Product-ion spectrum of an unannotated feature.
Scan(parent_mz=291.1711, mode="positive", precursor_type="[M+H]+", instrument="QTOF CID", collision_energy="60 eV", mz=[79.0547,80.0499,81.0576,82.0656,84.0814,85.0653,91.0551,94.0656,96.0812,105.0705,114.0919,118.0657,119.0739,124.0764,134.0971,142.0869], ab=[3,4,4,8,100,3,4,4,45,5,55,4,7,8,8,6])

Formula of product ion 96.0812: C6H10N+
m/z 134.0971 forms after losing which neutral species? C7H11NO3
Determine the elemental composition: C16H22N2O3
Number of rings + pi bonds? 7
Functional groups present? carboxylic acid; amide; tertiary amine; benzene ring; pyrrolidine
SMILES: Cc1cc(C)cc(NC(=O)CN2CCCC2(C)C(=O)O)c1
